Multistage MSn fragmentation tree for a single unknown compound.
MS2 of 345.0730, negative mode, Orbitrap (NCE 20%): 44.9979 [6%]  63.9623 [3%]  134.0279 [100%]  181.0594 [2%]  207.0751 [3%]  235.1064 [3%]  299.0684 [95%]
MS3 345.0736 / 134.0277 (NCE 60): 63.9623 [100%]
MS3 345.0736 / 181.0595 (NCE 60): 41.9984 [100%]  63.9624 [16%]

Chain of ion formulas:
C11H16F3N2O5S-, minus C7H8F3NO3 gives C4H8NO2S-
C11H16F3N2O5S-, minus C5H8O4S gives C6H8F3N2O-
Ionized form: [M+HCOO]-. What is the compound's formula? C10H15F3N2O3S. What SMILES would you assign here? O=C(NCC1(C(F)(F)F)CC1)N1CCS(=O)(=O)CC1.
